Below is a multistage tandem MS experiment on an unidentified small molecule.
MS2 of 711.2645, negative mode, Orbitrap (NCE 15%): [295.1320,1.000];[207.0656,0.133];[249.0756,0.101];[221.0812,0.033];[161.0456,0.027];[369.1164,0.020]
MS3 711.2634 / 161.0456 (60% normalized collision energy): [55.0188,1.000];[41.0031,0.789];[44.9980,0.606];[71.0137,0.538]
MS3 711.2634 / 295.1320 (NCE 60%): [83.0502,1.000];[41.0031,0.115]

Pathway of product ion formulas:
C37H43O14-, minus C31H34O9 gives C6H9O5-
C37H43O14-, minus C18H24O11 gives C19H19O3-
adduct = [M+HCOO]-
formula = C36H42O12
smiles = COc1ccc(C=CC(=O)OCC2OC(OC(CCc3ccc(O)cc3)CC(=O)CCc3ccc(O)cc3)C(O)C(O)C2O)cc1OC
